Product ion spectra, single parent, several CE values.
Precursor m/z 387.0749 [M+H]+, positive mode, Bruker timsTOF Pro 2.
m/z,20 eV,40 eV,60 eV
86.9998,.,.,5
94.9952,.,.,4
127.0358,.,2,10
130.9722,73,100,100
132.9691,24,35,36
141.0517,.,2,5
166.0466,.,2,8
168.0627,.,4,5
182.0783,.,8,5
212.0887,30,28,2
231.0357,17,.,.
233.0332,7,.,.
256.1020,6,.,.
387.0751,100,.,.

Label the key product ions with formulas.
231.0357 C9H12ClN2OS+, 212.0887 C11H12F2NO+
Top-ranked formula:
C17H17ClF2N2O2S
Structure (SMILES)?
O=C(CN1CCOC(c2ccc(F)cc2F)C1)NCc1ccc(Cl)s1
Which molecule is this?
N-[(5-chlorothiophen-2-yl)methyl]-2-[2-(2,4-difluorophenyl)morpholin-4-yl]acetamide
